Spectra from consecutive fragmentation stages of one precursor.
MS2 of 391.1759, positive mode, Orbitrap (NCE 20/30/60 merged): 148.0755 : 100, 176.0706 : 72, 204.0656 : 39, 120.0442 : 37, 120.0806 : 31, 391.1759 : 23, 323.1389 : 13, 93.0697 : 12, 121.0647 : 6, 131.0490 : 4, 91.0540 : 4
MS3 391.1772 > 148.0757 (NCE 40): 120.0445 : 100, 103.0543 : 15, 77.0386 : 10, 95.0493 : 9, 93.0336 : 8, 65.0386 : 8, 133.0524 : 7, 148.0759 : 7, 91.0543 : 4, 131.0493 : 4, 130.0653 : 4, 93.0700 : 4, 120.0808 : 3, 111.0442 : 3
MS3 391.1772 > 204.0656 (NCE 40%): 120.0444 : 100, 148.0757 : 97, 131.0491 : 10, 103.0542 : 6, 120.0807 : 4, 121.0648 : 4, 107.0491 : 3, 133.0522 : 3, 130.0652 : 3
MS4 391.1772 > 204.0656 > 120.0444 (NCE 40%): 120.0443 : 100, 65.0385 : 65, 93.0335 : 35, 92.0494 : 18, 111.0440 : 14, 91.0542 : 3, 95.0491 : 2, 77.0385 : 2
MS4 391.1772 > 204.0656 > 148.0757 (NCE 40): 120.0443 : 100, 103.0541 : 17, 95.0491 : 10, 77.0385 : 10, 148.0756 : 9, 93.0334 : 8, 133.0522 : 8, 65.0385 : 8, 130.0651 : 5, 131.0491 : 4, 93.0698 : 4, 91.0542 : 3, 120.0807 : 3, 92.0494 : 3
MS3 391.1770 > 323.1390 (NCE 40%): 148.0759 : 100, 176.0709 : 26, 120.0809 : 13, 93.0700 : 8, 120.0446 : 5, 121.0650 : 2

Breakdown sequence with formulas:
C22H23N4O3+ -(C13H13N3O2)-> C9H10NO+
C22H23N4O3+ -(C11H13N3)-> C11H10NO3+ -(C4H4O2)-> C7H6NO+
C22H23N4O3+ -(C11H13N3)-> C11H10NO3+ -(C2O2)-> C9H10NO+
C22H23N4O3+ -(C3H4N2)-> C19H19N2O3+
1. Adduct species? [M+H]+
2. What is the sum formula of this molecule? C22H22N4O3
3. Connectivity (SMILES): CC1Oc2ccccc2N(CC(=O)NCc2ccccc2Cn2ccnc2)C1=O
